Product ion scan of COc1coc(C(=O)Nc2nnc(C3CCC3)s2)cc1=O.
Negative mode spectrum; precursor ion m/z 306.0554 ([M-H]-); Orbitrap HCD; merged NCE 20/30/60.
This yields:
m/z, intensity
306.054, 1.000
278.022, 0.796
193.024, 0.461
110.000, 0.353
178.001, 0.328
125.023, 0.249
82.005, 0.221
106.016, 0.122
